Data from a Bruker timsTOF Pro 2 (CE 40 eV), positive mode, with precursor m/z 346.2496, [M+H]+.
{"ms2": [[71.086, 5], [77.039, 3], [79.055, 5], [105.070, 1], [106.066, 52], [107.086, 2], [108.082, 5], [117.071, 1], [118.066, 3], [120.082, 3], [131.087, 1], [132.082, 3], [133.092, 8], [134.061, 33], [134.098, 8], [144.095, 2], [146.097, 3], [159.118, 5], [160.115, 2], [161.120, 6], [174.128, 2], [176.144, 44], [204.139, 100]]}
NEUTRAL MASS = 345.2416
PRECURSOR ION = C20H32N3O2+
FRAGMENTS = 204.139 C13H18NO+, 176.144 C12H18N+, 134.098 C9H12N+, 134.061 C8H8NO+, 106.066 C7H8N+
FORMULA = C20H31N3O2
RDBE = 7
GROUPS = amide; aniline nitrogen; benzene ring; piperidine
SMILES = N1(C(=O)c2cccc(NC(C)C(C)C)c2C)CCCC(NC(C)=O)C1
